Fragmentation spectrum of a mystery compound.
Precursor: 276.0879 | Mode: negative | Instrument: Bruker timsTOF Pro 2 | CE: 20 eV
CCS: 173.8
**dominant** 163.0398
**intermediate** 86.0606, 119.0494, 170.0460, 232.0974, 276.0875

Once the [M-H]- adduct is accounted for, M = 276.0879 + 1.0073 = 277.0952 Da.
Candidates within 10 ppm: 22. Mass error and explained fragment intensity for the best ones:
C14H15NO5 +0.6 ppm, 100%
C12H17F2NO2S +1.3 ppm, 100%
C8H16N5O4P +4.3 ppm, 100%
C12H12FN5O2 -8.4 ppm, 94%
Coverage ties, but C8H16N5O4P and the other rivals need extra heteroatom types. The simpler C14H15NO5 is right (+0.6 ppm; RDBE 8).
Fragment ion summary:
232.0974 C13H14NO3-, loss of carbon dioxide (CO2)
170.0460 C7H8NO4-, loss of C7H6O
119.0494 C8H7O-, loss of C6H7NO4
86.0606 C4H8NO-, loss of C10H6O4
Fragment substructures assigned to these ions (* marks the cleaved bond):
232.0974 *C1COCCN1C(=O)C1Cc2ccccc2O1
170.0460 *C(*)C(=O)N1CCOCC1C(=O)O
119.0494 *C1Cc2ccccc2O1
86.0606 *C1COCCN1*
Note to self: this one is O=C(O)C1COCCN1C(=O)C1Cc2ccccc2O1, C14H15NO5.
